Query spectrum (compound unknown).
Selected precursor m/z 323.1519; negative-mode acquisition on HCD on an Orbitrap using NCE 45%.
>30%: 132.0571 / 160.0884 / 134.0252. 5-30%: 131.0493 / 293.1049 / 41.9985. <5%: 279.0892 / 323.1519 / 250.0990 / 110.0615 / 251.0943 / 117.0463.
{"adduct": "[M-H]-", "formula": "C18H20N4O2", "groups": "amide, benzene ring, pyridine, pyrazole", "smiles": "Cc1nc2c(cnn2CC)cc1C(=O)Nc1cccc(OCC)c1"}
